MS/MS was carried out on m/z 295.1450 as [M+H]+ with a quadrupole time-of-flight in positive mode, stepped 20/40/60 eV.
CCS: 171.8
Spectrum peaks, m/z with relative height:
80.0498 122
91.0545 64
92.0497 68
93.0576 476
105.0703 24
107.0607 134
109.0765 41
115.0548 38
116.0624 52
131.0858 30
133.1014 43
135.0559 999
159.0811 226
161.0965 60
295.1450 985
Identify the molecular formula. C18H18N2O2
Known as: 2-(4,6-dimethyl-1-benzofuran-3-yl)-N-[(pyridin-4-yl)methyl]acetamide
Any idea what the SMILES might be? c1cc(CNC(=O)Cc2coc3cc(C)cc(C)c23)ccn1
